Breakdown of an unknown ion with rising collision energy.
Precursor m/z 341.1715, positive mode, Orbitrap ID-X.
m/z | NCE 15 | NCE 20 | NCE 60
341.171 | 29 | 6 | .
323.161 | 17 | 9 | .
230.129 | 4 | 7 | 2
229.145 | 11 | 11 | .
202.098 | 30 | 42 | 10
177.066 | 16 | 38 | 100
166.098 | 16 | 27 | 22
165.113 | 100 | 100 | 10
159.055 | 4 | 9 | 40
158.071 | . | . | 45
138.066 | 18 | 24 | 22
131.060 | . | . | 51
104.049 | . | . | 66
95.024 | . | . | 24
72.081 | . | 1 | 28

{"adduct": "[M+H]+", "fragments": "323.161 C17H19N6O+; 229.145 C13H17N4+; 202.098 C11H12N3O+; 166.098 C8H12N3O+; 165.113 C8H13N4+; 159.055 C9H7N2O+; 158.071 C9H8N3+; 138.066 C6H8N3O+", "formula": "C17H20N6O2", "smiles": "CCN(CCNC(=O)c1ccn[nH]1)C(=O)c1cc(C)cc2cn[nH]c12"}
